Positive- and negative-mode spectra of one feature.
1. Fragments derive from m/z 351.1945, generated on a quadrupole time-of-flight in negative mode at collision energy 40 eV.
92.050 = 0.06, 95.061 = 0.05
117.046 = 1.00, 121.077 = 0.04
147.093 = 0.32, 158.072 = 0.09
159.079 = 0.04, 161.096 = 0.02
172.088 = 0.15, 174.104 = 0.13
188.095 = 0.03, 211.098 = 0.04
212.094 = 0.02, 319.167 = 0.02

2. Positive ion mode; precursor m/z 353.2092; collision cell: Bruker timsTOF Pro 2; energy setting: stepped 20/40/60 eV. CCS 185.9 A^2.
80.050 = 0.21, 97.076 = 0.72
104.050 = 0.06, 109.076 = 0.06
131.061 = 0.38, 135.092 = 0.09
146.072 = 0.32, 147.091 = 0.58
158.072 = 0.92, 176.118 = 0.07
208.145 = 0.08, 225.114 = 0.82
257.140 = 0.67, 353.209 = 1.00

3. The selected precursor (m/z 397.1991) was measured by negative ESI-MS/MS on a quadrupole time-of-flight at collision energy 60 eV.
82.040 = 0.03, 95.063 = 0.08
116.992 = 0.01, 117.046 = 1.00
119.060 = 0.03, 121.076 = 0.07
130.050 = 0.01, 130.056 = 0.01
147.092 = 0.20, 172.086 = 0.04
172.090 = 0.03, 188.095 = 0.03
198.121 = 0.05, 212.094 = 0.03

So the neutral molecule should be 352.2018 from 351.1945 as [M-H]-; 352.2019 from 353.2092 as [M+H]+; 352.2009 from 397.1991 as [M+HCOO]-.
Question: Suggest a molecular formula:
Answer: C19H24N6O
Question: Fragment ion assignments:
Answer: from the [M-H]- precursor, 174.104 C10H12N3-; 172.088 C10H10N3-; 158.072 C9H8N3-; 147.093 C9H11N2-; 117.046 C7H5N2-
Question: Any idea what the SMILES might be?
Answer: COC1CC(c2nc(C)c(C)[nH]2)N(Cc2ncnn2-c2ccccc2)C1
